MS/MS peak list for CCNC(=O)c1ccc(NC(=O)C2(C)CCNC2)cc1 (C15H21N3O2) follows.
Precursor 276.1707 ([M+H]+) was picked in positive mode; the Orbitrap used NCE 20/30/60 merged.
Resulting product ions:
55.0540   0.15, 56.0493   0.12, 67.0540   0.12, 84.0805   1.00, 112.0756   0.88, 115.0539   0.32, 120.0442   0.48, 165.1022   0.86, 276.1709   0.66
